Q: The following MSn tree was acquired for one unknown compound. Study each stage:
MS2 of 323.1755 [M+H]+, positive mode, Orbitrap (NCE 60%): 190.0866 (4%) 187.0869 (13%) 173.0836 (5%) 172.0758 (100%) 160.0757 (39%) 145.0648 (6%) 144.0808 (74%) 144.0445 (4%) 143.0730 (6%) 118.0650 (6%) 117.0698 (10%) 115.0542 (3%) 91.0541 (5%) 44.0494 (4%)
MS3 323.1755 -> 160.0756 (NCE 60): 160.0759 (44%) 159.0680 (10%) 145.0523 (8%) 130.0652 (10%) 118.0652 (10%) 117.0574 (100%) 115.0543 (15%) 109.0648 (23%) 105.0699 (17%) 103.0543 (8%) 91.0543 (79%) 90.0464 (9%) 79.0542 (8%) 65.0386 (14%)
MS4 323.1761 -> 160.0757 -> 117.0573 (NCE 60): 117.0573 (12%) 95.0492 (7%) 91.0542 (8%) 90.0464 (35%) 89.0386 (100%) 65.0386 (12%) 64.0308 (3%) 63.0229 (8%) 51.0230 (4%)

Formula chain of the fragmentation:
C20H23N2O2+ -(C10H13NO)-> C10H10NO+ -(C2H3O)-> C8H7N+
Q: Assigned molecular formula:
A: C20H22N2O2
Q: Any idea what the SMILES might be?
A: Cc1ccc2[nH]c(CNCCCOc3ccccc3)cc(=O)c2c1
